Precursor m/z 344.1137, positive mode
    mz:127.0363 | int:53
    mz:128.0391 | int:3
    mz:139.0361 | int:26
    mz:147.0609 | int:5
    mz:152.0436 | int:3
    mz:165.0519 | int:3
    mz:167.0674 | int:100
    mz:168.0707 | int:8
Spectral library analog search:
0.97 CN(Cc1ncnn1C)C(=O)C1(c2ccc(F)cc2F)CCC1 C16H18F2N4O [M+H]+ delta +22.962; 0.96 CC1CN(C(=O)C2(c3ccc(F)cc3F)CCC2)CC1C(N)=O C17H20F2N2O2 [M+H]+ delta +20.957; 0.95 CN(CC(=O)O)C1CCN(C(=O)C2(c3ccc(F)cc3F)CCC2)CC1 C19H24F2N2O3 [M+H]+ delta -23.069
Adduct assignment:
[M+H]+
Theoretical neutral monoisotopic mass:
343.1054
Formulas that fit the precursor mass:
C11H15ClFN9O (-2.3 ppm), C16H19F2NO3S (+3.1 ppm), C12H18FN7S2 (+4.4 ppm), C11H22NO9P (+9.3 ppm); 69 CHNOPSFCl formulas within 10 ppm
Write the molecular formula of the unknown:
C16H19F2NO3S
Peak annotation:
167.0674 C10H9F2+, 147.0609 C10H8F+, 139.0361 C8H5F2+, 127.0363 C7H5F2+
Can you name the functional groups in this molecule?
amide; sulfone; benzene ring; aryl fluoride
What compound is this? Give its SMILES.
C1CC(NC(=O)C2(c3ccc(F)cc3F)CCC2)C(C)S1(=O)=O
Known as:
1-(2,4-difluorophenyl)-N-[(2S,3S)-2-methyl-1,1-dioxo-1lambda6-thiolan-3-yl]cyclobutane-1-carboxamide
MS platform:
Bruker timsTOF Pro 2
Which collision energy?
40 eV
